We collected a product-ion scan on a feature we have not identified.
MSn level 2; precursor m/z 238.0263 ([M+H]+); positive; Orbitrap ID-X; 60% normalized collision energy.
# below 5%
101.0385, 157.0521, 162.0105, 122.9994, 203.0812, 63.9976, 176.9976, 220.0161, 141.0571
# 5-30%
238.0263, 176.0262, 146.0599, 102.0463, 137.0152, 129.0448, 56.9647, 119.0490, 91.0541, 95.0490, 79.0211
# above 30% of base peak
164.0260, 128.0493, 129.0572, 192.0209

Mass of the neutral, [M+H]+ basis: 238.0263 - 1.0073 = 237.0190 Da
Of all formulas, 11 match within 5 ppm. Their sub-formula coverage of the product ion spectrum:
C10H8NO4P -0.3 ppm, 91%
C11H8ClNO3 -1.0 ppm, 91%
C6H5F2N3O5 -3.0 ppm, 28%
C5H9ClN5O2P +3.3 ppm, 72%
Equal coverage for C11H8ClNO3 and C10H8NO4P in the MS/MS; the formula we report is C11H8ClNO3 (-1.0 ppm, RDBE 8).
Major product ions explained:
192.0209 C10H7ClNO+, loss of formic acid (or H2O + CO) (CH2O2)
176.0262 C10H7ClN+, loss of CH2O3
164.0260 C9H7ClN+, loss of C2H2O3
157.0521 C10H7NO+, loss of CH2ClO2
146.0599 C9H8NO+, loss of C2HClO2
129.0572 C9H7N+, loss of C2H2ClO3
128.0493 C9H6N+, loss of C2H3ClO3
Substructures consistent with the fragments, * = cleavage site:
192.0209 *c1cn(C)c2ccc(Cl)cc2c1=O
157.0521 *c1ccc2c(c1)c(=O)c(*)cn2C
The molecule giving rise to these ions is Cn1cc(C(=O)O)c(=O)c2cc(Cl)ccc21 (C11H8ClNO3).
